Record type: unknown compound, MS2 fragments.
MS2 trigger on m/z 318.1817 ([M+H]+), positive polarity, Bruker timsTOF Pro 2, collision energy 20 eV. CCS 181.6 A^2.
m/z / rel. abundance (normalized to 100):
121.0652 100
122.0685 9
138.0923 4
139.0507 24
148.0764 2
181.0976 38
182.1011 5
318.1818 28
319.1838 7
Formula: C17H23N3O3
Smiles: COc1cccc(CNC(=O)CCCc2nc(C(C)C)no2)c1
